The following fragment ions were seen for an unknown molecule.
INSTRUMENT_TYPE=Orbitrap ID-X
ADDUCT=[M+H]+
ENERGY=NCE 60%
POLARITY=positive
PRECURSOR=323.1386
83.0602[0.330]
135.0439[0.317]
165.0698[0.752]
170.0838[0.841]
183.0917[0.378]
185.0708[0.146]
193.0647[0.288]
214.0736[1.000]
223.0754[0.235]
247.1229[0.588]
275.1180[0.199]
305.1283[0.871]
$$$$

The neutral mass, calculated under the [M+H]+ assumption, is 323.1386 - 1.0073 = 322.1313 Da.
Accurate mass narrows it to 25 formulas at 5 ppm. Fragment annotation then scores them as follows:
C9H16F2N8O3 -0.1 ppm, 100%
C19H18N2O3 -1.3 ppm, 100%
C10H20FN6O3P -1.6 ppm, 100%
C13H19N6O2P +1.9 ppm, 82%
C12H15FN8O2 +3.5 ppm, 82%
Equal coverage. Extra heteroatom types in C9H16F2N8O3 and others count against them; C19H18N2O3 stands (-1.3 ppm, RDBE 12).
Explained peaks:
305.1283 C19H17N2O2+, loss of water (H2O)
247.1229 C17H15N2+, loss of C2H4O3
214.0736 C12H10N2O2+, loss of C7H9O
170.0838 C11H10N2+, loss of C8H9O3
165.0698 C13H9+, loss of C6H10N2O3
The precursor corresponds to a C19H18N2O3 species with structure Cn1ccnc1CC(O)(c1ccccc1)c1ccc2c(c1)OCO2.
